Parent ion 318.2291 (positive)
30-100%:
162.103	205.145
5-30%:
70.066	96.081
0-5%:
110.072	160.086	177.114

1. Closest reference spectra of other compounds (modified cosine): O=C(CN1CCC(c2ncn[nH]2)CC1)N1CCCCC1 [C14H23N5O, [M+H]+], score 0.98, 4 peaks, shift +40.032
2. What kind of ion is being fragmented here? [M+H]+
3. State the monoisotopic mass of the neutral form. 317.2216
4. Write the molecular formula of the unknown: C17H27N5O
5. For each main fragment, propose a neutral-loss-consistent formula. 205.145 C11H17N4+, 162.103 C9H12N3+, 96.081 C6H10N+, 70.066 C4H8N+
6. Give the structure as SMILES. C1CC(c2n[nH]c(C3CC3)n2)CCN1CC(=O)N(CC)C1CC1
7. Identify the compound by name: N-cyclopropyl-2-[4-(5-cyclopropyl-1H-1,2,4-triazol-3-yl)piperidin-1-yl]-N-ethylacetamide
8. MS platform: Bruker timsTOF Pro 2
9. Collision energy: 40 eV
10. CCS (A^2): 180.1
